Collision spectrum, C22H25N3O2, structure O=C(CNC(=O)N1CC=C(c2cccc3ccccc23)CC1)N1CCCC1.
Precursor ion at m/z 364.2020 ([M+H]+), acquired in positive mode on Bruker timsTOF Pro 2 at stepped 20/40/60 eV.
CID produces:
293.1294:85[C18H17N2O2+] 236.1076:71[C16H14NO+] 210.1284:28[C15H16N+] 193.1015:28[C15H13+] 179.0856:39[C14H11+] 178.0784:43[C14H10+] 155.0822:100[C7H11N2O2+] 72.0809:34[C4H10N+]
